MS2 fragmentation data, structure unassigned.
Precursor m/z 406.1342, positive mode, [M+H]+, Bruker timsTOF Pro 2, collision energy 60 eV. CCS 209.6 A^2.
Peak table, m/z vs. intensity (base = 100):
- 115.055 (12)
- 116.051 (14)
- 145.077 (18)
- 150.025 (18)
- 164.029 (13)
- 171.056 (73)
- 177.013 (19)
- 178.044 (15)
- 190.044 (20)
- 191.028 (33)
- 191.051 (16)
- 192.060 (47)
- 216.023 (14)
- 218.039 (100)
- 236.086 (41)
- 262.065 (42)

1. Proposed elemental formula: C21H19N5O2S
2. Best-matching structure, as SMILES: O=C(Nc1ccc2nc(N3CCOCC3)sc2c1)c1cc(-c2ccccc2)[nH]n1
